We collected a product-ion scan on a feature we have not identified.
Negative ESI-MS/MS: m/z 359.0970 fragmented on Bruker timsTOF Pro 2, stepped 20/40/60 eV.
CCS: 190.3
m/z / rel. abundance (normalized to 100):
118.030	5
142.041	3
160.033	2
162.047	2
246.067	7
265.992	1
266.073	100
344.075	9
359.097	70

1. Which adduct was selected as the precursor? [M-H]-
2. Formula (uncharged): C17H17FN4O2S
3. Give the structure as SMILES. CNS(=O)(=O)c1ccc(C(C)Nc2ncnc3c(F)cccc23)cc1
4. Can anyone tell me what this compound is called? 4-{1-[(8-fluoroquinazolin-4-yl)amino]ethyl}-N-methylbenzene-1-sulfonamide
